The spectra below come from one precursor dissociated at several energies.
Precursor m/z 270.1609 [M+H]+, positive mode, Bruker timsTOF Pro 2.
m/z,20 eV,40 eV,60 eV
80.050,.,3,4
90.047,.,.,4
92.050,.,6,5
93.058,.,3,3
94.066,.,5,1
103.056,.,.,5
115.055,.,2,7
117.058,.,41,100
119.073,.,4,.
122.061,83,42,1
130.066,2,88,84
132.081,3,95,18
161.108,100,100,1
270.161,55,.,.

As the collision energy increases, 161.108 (C10H13N2+) gives way to 117.058 (C8H7N+) as the dominant ion.
{"formula": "C16H19N3O", "smiles": "c1cncc(C2CCCN2Cc2ncc(C3CC3)o2)c1", "name": "3-{1-[(5-cyclopropyl-1,3-oxazol-2-yl)methyl]pyrrolidin-2-yl}pyridine"}
